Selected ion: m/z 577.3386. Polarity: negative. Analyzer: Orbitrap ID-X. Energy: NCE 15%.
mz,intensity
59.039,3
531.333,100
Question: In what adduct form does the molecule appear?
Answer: [M+HCOO]-
Question: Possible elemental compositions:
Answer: C31H48O7 (+0.7 ppm), C19H43F3N10O4 (-3.2 ppm), C20H50ClN8O4P (+4.3 ppm), C27H50ClFN4OS (+4.9 ppm); 66 CHNOPSFCl formulas within 5 ppm
Question: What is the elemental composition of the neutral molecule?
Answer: C31H48O7
Question: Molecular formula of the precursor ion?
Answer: C32H49O9-
Question: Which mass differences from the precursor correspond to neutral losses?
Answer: CH2O2 (formic acid from the adduct) to 531.333
Question: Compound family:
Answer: Lipids and lipid-like molecules / Prenol lipids
Question: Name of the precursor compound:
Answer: Phytolaccagenin
Question: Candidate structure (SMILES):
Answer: COC(=O)C1(C)CCC2(C(=O)O)CCC3(C)C(=CCC4C5(C)CC(O)C(O)C(C)(CO)C5CCC43C)C2C1
Question: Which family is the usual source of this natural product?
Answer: Phytolaccaceae
